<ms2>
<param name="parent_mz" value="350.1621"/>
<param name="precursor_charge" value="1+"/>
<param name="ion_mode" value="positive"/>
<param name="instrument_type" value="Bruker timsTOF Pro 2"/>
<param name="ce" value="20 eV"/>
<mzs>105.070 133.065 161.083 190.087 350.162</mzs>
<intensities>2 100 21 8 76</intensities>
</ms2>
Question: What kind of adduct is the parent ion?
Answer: [M+H]+
Question: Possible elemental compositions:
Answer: C19H19N5O2 (+2.7 ppm), C10H22F3N5O5 (-7.1 ppm), C24H19N3 (-8.8 ppm); 53 CHNOPSFCl formulas within 10 ppm
Question: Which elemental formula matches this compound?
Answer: C19H19N5O2
Question: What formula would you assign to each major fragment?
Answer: 190.087 C11H12NO2+, 161.083 C8H9N4+, 133.065 C9H9O+
Question: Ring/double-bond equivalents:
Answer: 13
Question: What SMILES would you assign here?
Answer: Cc1cc(C)cc(C(=O)NCC(=O)Nc2cccc(-n3cnnc3)c2)c1
